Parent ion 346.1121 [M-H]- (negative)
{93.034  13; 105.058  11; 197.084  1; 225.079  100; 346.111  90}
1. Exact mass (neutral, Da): 347.1191
2. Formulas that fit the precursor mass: C18H21NO4S (+0.7 ppm), C18H19ClFN3O (-2.0 ppm), C18H18FNO5 (+7.1 ppm); 69 CHNOPSFCl formulas within 10 ppm
3. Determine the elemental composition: C18H21NO4S
4. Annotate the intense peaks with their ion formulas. 225.079 C14H11NO2-, 105.058 C7H7N-, 93.034 C6H5O-
5. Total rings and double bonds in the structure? 9
6. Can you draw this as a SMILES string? CC(C)(C)S(=O)(=O)Cc1cccc(NC(=O)c2ccccc2O)c1
7. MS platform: Bruker timsTOF Pro 2
8. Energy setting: 20/40/60 eV combined
9. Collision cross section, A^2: 259.2
